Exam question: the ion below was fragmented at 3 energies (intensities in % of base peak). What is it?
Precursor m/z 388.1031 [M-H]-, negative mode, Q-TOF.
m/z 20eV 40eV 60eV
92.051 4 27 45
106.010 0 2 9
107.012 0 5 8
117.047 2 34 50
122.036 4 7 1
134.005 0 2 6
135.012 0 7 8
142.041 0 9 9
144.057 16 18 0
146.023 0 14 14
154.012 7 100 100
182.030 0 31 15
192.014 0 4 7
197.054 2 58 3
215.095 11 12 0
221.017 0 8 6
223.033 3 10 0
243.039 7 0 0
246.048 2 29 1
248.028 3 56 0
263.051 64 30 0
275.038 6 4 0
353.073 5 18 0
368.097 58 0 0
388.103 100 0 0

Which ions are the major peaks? 368.097 C18H12F2N5O2-; 353.073 C17H9F2N5O2-; 197.054 C9H7F2N2O-; 146.023 C6H3F3N-. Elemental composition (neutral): C18H14F3N5O2. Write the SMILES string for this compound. c1(F)c(F)ccc(NC(=O)CN(C)C(=O)c2cnn(-c3ccccc3)n2)c1F. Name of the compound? 2-[N-methyl-1-(2-phenyl-2H-1,2,3-triazol-4-yl)formamido]-N-(2,3,4-trifluorophenyl)acetamide.
